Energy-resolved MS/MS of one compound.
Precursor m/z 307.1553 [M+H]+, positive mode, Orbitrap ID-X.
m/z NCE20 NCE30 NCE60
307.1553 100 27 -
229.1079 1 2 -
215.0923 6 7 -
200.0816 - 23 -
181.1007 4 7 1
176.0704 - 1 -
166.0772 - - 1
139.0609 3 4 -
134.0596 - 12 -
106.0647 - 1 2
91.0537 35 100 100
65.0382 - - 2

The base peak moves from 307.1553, C18H19N4O+, at the lowest energy to 91.0537, C7H7+, at the highest.
1. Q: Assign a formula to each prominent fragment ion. 200.0816 C11H10N3O+, 91.0537 C7H7+
2. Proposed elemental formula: C18H18N4O
3. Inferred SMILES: Nc1cc(=O)nc(N(Cc2ccccc2)Cc2ccccc2)[nH]1
